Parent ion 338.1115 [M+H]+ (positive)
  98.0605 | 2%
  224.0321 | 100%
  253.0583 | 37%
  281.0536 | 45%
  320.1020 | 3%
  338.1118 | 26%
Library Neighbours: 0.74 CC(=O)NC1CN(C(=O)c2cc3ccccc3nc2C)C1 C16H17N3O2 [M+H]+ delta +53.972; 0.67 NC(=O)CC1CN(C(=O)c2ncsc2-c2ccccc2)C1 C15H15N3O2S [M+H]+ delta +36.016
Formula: C16H14F3N3O2
Smiles: O=C(CNC(=O)c1cnc2ccccc2c1C(F)(F)F)NC1CC1
Instrument: Bruker timsTOF Pro 2
Collision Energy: 20 eV
Ccs: 175.9
